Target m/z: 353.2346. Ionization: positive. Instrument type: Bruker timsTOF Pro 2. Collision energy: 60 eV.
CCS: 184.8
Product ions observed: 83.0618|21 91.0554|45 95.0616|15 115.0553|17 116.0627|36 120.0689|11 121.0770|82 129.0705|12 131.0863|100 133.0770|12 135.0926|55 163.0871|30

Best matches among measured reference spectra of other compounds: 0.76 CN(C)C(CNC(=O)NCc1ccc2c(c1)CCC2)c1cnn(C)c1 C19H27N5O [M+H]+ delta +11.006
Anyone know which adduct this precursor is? [M+H]+
What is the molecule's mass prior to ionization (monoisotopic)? 352.2263
Empirical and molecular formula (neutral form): C21H28N4O
What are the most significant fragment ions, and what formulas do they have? 135.0926 C8H11N2+, 131.0863 C10H11+, 121.0770 C7H9N2+, 116.0627 C9H8+, 91.0554 C7H7+
Informative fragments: 91.0554 = benzyl/tropylium
Compound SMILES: CN1C(=O)CCC(CNCc2cccc(C3CC3)c2)C1c1nccn1C
